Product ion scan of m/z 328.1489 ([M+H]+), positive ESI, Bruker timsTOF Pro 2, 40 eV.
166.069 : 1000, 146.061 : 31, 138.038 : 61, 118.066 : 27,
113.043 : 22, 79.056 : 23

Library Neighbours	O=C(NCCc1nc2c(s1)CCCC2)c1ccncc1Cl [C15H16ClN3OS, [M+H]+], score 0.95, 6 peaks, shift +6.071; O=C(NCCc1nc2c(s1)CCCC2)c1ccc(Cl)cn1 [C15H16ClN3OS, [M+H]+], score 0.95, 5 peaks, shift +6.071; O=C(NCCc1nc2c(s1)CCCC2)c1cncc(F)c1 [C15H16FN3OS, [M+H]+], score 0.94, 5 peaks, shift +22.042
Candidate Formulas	C17H26ClNOS (-2.3 ppm), C18H21N3OS (+3.3 ppm), C12H23F2N3O3S (-3.7 ppm), C10H17F4N7O (-4.4 ppm); 40 CHNOPSFCl formulas within 10 ppm
Formula	C18H21N3OS
Smiles	CC(NC(=O)C1CC1c1cccnc1)c1nc2c(s1)CCCC2
